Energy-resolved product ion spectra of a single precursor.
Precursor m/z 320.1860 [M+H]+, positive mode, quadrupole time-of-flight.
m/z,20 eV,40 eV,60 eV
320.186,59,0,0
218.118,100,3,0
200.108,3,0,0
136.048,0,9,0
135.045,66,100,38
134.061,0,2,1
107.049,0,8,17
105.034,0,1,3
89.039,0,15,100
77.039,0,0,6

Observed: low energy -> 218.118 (C13H16NO2+) base peak; high energy -> 89.039 (C7H5+) base peak.
{"fragments": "218.118 C13H16NO2+, 135.045 C8H7O2+, 107.049 C7H7O+, 89.039 C7H5+", "formula": "C18H25NO4", "smiles": "c1(C(=O)N2CCC(OCC3CCCO3)CC2)cccc(CO)c1"}
